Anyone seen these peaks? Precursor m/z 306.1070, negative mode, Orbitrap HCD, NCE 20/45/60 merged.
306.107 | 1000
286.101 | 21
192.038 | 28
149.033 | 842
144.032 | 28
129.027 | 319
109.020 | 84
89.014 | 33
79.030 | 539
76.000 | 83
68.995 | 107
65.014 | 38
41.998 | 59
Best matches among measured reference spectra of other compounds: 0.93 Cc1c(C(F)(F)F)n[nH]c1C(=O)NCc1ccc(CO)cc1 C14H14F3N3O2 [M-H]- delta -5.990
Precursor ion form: [M-H]-
Which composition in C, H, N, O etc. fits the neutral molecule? C12H16F3N3O3
Assign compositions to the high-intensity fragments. 149.033 C5H4F3N2-; 129.027 C5H3F2N2-; 109.020 C5H2FN2-; 89.014 C5HN2-; 79.030 C4H3N2-; 68.995 CF3-; 41.998 CNO-
Do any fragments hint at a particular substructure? 41.998 = cyanate
Compound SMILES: Cc1c(C(=O)NC2(CCO)CCOC2)n[nH]c1C(F)(F)F
